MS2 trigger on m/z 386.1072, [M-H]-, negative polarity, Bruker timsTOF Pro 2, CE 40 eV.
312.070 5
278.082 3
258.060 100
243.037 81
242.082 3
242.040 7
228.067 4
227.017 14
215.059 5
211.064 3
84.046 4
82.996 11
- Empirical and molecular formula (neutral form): C20H21NO5S
- Can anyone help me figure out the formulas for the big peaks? 312.070 C17H14NO3S-, 258.060 C14H12NO2S-, 242.040 C14H10O2S-, 227.017 C13H7O2S-, 82.996 C4H3S-
- Give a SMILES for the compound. COc1cc2c(cc1OC)C(c1cccs1)N(C(=O)C1CC1C(=O)O)CC2
- Putative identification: 2-[6,7-dimethoxy-1-(thiophen-2-yl)-1,2,3,4-tetrahydroisoquinoline-2-carbonyl]cyclopropane-1-carboxylic acid
